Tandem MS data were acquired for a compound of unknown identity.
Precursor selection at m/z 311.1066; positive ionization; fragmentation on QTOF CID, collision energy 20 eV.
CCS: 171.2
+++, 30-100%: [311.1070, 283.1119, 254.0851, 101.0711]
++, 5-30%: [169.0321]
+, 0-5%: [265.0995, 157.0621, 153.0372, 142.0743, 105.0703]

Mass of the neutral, [M+H]+ basis: 311.1066 - 1.0073 = 310.0993 Da
55 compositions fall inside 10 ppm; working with C14H18N2O4S (+1.9 ppm; RDBE 7).
What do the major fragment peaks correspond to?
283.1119 C13H19N2O3S+, loss of carbon monoxide (CO)
254.0851 C12H16NO3S+, loss of C2H3NO
169.0321 C8H9O2S+, loss of C6H10N2O2
153.0372 C8H9OS+, loss of C6H10N2O3
101.0711 C4H9N2O+, loss of C10H10O3S
Likely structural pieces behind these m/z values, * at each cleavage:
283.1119 *CN(CCN*)C(=O)CS(=O)(=O)c1ccc(C)c(C)c1
169.0321 *S(=O)(=O)c1ccc(C)c(C)c1
101.0711 *N1CCNC(=O)C1
Note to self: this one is Cc1ccc(S(=O)(=O)CC(=O)N2CCNC(=O)C2)cc1C, C14H18N2O4S.
